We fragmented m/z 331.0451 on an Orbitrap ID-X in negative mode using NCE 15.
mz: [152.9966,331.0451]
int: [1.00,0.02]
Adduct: [M+HCOO]-. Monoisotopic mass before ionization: 286.0469. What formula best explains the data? C10H11ClN4O4. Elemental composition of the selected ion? C11H12ClN4O6-. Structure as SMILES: OCC1OC(n2cnc3c(Cl)ncnc32)C(O)C1O. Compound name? 6-Chloropurine riboside.
